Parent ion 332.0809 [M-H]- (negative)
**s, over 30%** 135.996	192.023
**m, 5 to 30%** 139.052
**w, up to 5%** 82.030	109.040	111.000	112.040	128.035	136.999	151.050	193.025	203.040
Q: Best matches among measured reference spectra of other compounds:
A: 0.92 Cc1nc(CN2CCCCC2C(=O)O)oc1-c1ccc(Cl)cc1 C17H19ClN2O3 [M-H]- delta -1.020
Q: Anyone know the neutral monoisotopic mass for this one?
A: 333.0880
Q: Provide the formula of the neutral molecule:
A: C16H16ClN3O3
Q: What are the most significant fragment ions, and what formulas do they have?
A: 192.023 C10H7ClNO-; 139.052 C6H7N2O2-; 111.000 C6H4Cl-; 82.030 C4H4NO-
Q: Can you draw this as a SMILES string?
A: Cc1nc(CNC(=O)C2CCC(=O)N2)oc1-c1ccc(Cl)cc1
Q: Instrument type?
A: Bruker timsTOF Pro 2
Q: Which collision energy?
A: 40 eV
Q: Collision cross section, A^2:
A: 184.3
